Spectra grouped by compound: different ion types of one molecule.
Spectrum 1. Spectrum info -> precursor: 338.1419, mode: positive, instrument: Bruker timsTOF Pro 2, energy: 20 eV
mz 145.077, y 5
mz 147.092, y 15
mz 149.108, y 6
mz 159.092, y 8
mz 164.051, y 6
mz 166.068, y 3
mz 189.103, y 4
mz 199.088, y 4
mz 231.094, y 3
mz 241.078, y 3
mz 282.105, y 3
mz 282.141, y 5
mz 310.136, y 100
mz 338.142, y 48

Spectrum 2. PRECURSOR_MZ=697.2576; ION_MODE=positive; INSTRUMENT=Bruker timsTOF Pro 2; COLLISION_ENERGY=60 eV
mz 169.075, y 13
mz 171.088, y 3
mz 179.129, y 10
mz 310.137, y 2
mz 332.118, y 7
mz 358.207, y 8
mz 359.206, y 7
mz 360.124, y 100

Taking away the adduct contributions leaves 337.1346 from 338.1419 as [M+H]+, 337.1342 from 697.2576 as [2M+Na]+.
Formula	C18H16FN5O
Fragments	from the [M+H]+ precursor, 149.108 C9H13N2+
Smiles	O=C(c1cn(-c2ccc(F)cc2)nn1)N1CCCC1c1ccccn1
